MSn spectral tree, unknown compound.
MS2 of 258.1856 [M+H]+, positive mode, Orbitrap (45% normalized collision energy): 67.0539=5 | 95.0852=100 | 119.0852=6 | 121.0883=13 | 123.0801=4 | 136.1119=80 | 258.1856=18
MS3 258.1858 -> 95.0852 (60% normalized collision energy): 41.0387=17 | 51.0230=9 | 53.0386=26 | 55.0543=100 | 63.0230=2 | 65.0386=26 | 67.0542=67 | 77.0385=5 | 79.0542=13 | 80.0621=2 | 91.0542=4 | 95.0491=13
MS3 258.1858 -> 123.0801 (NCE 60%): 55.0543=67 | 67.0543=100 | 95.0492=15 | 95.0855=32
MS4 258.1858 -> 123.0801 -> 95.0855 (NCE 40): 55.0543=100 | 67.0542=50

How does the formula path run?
C17H24NO+ -(C10H13NO)-> C7H11+
C17H24NO+ -(C9H13N)-> C8H11O+ -(CO)-> C7H11+
Formula	C17H23NO
Class	Monoterpenoids
Smiles	Cc1cc(C)c(NC(=O)C2CC3CCC2C3)c(C)c1
